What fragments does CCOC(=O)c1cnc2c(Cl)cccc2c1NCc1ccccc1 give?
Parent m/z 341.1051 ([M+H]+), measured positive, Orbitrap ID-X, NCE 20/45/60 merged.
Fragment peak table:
65.038 ... 29
91.054 ... 1000
205.016 ... 21
295.063 ... 82
313.074 ... 89
341.105 ... 750
